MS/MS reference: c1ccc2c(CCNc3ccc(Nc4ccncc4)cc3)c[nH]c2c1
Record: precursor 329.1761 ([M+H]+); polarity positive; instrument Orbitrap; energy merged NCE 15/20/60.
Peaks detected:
144.081(8)
170.084(41)
171.092(5)
185.095(10)
186.103(5)
198.103(95)
199.111(13)
329.176(100)
